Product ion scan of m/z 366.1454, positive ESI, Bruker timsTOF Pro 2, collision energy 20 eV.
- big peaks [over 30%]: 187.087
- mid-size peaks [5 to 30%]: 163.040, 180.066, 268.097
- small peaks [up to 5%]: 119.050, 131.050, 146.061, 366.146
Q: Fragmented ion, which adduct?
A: [M+H]+
Q: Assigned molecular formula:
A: C20H19N3O4
Q: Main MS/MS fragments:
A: 268.097 C16H14NO3+; 187.087 C11H11N2O+; 180.066 C9H10NO3+; 163.040 C9H7O3+
Q: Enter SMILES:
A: COC(=O)c1cccc(C(=O)NC(Cc2nc(C)no2)c2ccccc2)c1
